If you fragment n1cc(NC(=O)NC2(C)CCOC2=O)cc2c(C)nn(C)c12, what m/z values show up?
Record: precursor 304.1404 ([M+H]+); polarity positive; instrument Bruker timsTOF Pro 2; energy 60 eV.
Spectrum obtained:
Tall (> 30 %) at m/z 189.078, 119.025.
Medium (5–30 %) at m/z 258.099, 174.054, 173.046, 148.051, 121.040, 120.056, 105.045, 91.030.
Short (≤ 5 %) at m/z 203.130, 172.051, 147.079, 146.071, 133.040, 93.045.
Collision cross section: 173.1
